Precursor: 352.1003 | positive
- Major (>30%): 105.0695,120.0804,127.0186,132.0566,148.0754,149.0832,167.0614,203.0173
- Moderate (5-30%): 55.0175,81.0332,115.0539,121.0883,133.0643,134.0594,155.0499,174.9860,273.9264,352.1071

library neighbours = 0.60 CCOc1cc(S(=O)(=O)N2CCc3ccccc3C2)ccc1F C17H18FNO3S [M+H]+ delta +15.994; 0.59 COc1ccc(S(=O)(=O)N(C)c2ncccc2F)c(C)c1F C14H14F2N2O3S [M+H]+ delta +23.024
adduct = [M+H-H2O]+
candidate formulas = C12H15N7O7 (+0.8 ppm), C8H19F4N7OS2 (+2.0 ppm), C17H20FNO5S (-2.8 ppm), C15H19F4NO3S (+3.8 ppm), C13H16FN7O3S (+4.5 ppm); 56 CHNOPSFCl formulas within 5 ppm
formula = C17H20FNO5S
smiles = CCOc1ccc(S(=O)(=O)NCC(O)(c2ccco2)C2CC2)cc1F
instrument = Orbitrap ID-X
collision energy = NCE 30%
